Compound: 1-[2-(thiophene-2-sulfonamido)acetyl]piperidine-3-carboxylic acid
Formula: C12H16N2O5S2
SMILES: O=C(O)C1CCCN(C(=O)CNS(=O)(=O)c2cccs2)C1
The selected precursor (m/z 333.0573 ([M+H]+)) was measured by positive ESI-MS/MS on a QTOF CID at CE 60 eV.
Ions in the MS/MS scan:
strong [above 30% of base peak]: m/z 84.081 [C5H10N+] / 98.990 / 146.958 [C4H3O2S2+]
medium [5-30%]: m/z 82.066 [C5H8N+] / 82.996 [C4H3S+] / 83.074 [C5H9N+] / 94.065 [C6H8N+] / 112.077 [C6H10NO+]
Collision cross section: 168.3
